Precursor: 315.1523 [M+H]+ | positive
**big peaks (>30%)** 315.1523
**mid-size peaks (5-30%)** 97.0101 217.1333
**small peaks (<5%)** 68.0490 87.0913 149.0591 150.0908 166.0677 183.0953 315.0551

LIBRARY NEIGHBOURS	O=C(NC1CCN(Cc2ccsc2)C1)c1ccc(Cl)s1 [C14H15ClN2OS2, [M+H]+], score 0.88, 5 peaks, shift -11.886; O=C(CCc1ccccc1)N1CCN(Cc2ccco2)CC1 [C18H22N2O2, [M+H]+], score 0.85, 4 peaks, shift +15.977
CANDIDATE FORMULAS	C18H22N2OS (-0.8 ppm), C10H26N4O3S2 (+1.2 ppm), C9H22N4O8 (+4.0 ppm), C11H19FN8S (+4.1 ppm), C15H23FN2O2S (-4.5 ppm); 18 CHNOPSFCl formulas within 5 ppm
FORMULA	C18H22N2OS
NAME	2-(3-methylphenyl)-N-{1-[(thiophen-3-yl)methyl]pyrrolidin-3-yl}acetamide
SMILES	Cc1cccc(CC(=O)NC2CCN(Cc3ccsc3)C2)c1
INSTRUMENT	Orbitrap ID-X
COLLISION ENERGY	NCE 20
